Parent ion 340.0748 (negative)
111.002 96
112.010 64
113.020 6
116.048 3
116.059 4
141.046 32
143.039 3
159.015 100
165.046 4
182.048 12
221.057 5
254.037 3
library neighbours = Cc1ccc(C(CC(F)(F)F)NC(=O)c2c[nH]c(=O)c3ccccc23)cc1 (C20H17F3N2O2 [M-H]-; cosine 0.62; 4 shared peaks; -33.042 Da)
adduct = [M-H]-
formula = C17H15N3O3S
precursor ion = C17H14N3O3S-
rdbe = 12
smiles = c1c(C(=O)NCc2nc(C(=O)O)cs2)c2ccccc2n1CC=C
instrument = Bruker timsTOF Pro 2
collision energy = 60 eV
ccs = 180.3
